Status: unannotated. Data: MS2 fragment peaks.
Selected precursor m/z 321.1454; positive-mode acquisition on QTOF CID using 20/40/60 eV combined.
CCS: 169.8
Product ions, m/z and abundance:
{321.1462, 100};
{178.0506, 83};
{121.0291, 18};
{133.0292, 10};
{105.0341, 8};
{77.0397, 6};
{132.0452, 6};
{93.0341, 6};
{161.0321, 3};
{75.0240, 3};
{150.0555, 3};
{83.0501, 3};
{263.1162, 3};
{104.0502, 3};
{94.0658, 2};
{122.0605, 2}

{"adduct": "[M+H]+", "neutral_mass": "320.1372", "precursor_ion": "C16H21N2O5+", "fragments": "178.0506 C9H8NO3+, 133.0292 C8H5O2+, 121.0291 C7H5O2+, 105.0341 C7H5O+, 77.0397 C6H5+", "diagnostic_ions": "105.0341 = benzoyl; 77.0397 = phenyl", "formula": "C16H20N2O5", "rdbe": "8", "groups": "amide; benzene ring; morpholine", "smiles": "NC(=O)COc1cccc(C(=O)N2CCOCC23CCOC3)c1", "name": "2-(3-{2,9-dioxa-6-azaspiro[4.5]decane-6-carbonyl}phenoxy)acetamide"}
